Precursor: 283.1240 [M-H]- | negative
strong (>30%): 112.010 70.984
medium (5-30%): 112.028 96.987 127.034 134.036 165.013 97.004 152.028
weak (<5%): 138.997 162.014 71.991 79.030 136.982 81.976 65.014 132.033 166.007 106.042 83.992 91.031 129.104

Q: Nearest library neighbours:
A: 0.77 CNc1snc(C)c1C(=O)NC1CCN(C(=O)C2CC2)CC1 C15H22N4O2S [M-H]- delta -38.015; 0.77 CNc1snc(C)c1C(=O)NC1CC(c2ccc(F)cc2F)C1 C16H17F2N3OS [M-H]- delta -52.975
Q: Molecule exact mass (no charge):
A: 284.1307
Q: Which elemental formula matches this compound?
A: C12H20N4O2S
Q: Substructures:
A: amide
Q: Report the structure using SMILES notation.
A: C(=O)(NC)C(NC(=O)c1c(C)nsc1NC)C(C)C
Q: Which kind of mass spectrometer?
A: Bruker timsTOF Pro 2
Q: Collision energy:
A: 60 eV
Q: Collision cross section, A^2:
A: 166.6
